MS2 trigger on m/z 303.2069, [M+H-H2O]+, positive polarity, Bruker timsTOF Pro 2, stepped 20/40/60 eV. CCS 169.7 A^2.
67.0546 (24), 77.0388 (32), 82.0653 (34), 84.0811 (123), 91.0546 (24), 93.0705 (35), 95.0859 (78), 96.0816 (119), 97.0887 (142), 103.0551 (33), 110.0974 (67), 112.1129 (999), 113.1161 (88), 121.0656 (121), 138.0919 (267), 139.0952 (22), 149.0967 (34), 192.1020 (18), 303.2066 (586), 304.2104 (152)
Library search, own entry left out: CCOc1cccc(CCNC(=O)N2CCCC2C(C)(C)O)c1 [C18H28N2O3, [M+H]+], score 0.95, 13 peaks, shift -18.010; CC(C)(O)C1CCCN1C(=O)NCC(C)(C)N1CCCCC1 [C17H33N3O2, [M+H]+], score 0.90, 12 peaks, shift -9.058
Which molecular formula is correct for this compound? C18H28N2O3
Formula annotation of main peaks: 138.0919 C8H12NO+, 112.1129 C7H14N+, 97.0887 C6H11N+
Structure, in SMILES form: c1(OCC)ccccc1CCNC(=O)N1CCCC1C(C)(C)O
